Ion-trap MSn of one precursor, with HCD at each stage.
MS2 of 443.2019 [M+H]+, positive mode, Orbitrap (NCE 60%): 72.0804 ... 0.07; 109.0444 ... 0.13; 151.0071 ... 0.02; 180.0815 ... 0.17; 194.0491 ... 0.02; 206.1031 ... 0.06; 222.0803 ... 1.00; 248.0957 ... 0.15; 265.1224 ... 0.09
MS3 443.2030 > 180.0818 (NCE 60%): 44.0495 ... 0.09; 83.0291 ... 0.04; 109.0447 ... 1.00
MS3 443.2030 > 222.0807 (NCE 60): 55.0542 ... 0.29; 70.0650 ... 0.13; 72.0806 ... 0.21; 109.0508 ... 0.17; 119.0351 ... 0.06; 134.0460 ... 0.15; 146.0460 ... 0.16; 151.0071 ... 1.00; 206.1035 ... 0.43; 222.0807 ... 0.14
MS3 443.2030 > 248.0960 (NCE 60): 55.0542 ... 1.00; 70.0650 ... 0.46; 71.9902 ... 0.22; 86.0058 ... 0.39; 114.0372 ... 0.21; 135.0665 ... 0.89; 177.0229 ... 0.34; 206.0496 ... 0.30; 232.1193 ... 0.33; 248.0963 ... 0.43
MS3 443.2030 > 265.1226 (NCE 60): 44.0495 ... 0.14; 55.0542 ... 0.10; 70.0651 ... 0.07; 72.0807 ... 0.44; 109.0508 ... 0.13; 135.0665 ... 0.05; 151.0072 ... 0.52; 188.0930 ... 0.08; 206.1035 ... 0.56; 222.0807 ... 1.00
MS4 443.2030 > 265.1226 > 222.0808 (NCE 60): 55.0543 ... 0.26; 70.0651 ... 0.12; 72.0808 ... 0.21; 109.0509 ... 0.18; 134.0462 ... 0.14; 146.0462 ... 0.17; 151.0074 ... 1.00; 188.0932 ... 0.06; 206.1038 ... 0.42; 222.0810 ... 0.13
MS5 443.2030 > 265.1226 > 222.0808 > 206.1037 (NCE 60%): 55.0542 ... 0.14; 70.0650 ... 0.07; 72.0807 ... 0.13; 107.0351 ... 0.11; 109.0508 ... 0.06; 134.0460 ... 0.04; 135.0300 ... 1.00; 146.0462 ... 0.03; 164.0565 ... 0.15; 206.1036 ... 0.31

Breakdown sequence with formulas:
C22H28FN6OS+ -(C12H17N5S)-> C10H11FNO+
C22H28FN6OS+ -(C13H16FNO)-> C9H12N5S+
C22H28FN6OS+ -(C11H14FNO)-> C11H14N5S+
C22H28FN6OS+ -(C11H11FO)-> C11H17N6S+ -(C2H5N)-> C9H12N5S+
FORMULA: C22H27FN6OS
SMILES: CC(C)Sc1nc(N2CCCC2)c2cnn(CCNC(=O)Cc3ccc(F)cc3)c2n1
